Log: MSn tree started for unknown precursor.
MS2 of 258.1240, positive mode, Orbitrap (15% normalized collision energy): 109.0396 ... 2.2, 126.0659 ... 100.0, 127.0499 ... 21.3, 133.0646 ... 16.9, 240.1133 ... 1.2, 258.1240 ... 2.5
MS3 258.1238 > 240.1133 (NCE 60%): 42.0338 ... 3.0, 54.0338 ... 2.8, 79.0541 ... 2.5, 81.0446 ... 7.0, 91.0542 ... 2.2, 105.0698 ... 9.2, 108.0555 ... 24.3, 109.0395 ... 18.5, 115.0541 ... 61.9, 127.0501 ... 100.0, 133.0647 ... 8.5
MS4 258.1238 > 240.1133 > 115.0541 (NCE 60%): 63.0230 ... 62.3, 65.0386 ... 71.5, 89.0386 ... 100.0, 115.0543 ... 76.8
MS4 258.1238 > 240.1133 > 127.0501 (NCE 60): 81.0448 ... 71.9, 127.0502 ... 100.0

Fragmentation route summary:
C14H16N3O2+ -(H2O)-> C14H14N3O+ -(C5H7N3O)-> C9H7+
Question: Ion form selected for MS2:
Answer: [M+H]+
Question: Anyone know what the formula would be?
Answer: C14H15N3O2
Question: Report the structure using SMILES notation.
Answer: Cn1cnc(C(=O)NC2c3ccccc3CC2O)c1
